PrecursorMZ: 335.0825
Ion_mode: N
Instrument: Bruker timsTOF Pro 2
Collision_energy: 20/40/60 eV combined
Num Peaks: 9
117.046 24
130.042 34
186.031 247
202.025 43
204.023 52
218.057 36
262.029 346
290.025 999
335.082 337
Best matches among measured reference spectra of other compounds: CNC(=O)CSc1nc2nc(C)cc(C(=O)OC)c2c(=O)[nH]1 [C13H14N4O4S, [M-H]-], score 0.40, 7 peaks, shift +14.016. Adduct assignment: [M-H]-. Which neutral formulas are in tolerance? C14H16N4O4S (+1.6 ppm), C14H17ClN6S (-7.8 ppm), C12H15F3N4O2S (+8.9 ppm); 94 CHNOPSFCl formulas within 10 ppm. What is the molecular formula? C14H16N4O4S. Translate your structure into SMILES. COC(=O)c1cc(C)nc2nc(SCC(=O)N(C)C)[nH]c(=O)c12.
